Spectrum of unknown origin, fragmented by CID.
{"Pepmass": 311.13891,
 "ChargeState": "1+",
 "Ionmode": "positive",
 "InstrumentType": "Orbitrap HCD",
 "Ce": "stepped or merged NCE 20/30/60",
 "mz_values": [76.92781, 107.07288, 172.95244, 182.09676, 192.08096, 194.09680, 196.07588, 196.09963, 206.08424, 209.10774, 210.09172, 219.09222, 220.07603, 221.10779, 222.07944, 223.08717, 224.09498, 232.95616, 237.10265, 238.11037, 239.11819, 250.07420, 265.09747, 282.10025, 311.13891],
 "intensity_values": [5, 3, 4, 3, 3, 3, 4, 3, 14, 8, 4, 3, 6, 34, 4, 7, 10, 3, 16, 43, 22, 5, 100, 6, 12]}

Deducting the [M+H]+ adduct from the precursor gives 311.13891 - 1.0073 = 310.1316 Da.
Entry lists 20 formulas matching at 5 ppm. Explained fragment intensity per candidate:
C18H18N2O3 -0.4 ppm, 96%
C8H16F2N8O3 +0.9 ppm, 88%
C12H19N6O2P +3.0 ppm, 93%
C11H15FN8O2 +4.6 ppm, 94%
Candidate C18H18N2O3 preferred (-0.4 ppm, RDBE 11); candidates such as C11H15FN8O2 achieve the same coverage only with more heteroatom kinds.
With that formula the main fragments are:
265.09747 C16H13N2O2+, loss of ethanol (C2H6O)
239.11819 C15H15N2O+, loss of C3H4O2
238.11037 C15H14N2O+, loss of C3H5O2
237.10265 C15H13N2O+, loss of C3H6O2 (methyl acetate or propionic acid)
221.10779 C15H13N2+, loss of C3H6O3
These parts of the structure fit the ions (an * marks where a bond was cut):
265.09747 *C(=O)c1c(C)[nH]c(C=C2C(=O)Nc3ccccc32)c1C
239.11819 *c1c(C)[nH]c(C=C2C(=O)Nc3ccccc32)c1C
238.11037 *c1c(C)[nH]c(C=C2C(=O)Nc3ccccc32)c1C
237.10265 *c1c(C)[nH]c(C=C2C(=O)Nc3ccccc32)c1C
The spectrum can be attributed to VEGF Receptor 2 Kinase Inhibitor I, C18H18N2O3, c1(C)[nH]c(C=C2C(=O)Nc3ccccc32)c(C)c1C(=O)OCC.
